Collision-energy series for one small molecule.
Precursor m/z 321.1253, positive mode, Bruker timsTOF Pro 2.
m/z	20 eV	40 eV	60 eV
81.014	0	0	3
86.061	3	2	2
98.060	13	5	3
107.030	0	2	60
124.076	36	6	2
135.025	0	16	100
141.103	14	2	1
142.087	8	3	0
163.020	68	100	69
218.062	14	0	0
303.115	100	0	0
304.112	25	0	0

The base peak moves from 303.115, C16H16FN2O3+, at the lowest energy to 135.025, C8H4FO+, at the highest.
What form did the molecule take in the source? [M+H]+. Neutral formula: C16H17FN2O4. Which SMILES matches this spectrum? C(NC(=O)c1ccc(F)c2occc12)C(O)CN1CCCC1=O.
